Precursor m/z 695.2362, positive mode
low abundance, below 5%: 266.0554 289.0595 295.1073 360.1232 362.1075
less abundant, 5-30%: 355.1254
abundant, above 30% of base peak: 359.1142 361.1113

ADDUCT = [2M+Na]+
NEUTRAL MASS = 336.1241
FORMULA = C17H21ClN2O3
SMILES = C1(O)(C(=O)N2CCN(C(=O)Cc3ccc(Cl)cc3)CC2)CCC1
INSTRUMENT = Bruker timsTOF Pro 2
COLLISION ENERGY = 20/40/60 eV combined
CCS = 244.7
